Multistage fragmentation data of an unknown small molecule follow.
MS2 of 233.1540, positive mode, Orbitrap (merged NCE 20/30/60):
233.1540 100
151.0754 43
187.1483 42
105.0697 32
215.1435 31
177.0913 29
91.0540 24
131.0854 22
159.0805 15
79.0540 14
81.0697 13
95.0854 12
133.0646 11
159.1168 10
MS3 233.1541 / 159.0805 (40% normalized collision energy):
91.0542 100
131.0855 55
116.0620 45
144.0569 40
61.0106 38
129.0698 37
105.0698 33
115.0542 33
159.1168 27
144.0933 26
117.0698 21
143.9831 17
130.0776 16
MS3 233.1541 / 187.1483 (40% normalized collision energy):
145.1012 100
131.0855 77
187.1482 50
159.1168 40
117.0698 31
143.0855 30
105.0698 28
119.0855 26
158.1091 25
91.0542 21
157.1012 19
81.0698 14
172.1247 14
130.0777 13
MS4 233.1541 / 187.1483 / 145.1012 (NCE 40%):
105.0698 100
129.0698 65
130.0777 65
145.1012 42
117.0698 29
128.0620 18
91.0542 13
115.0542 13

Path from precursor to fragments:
C15H21O2+, minus C4H10O gives C11H11O+
C15H21O2+, minus CH2O2 gives C14H19+, minus C3H6 gives C11H13+
Adduct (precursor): [M+H]+
Give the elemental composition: C15H20O2
Which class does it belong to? Prenol lipids / Terpene lactones
Canonical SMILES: C1CCC(=C)C2CC3=C(C)C(=O)OC3CC12C
Which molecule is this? Atractylenolide II
